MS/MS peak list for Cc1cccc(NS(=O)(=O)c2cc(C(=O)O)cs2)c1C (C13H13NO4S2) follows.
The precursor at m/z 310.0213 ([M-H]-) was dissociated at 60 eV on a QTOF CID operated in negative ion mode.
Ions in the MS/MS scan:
# > 30 %
120.0820 [C8H10N-]
# 5–30 %
80.9803 [C4HS-],82.9964 [C4H3S-]
Ion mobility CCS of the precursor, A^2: 167.3
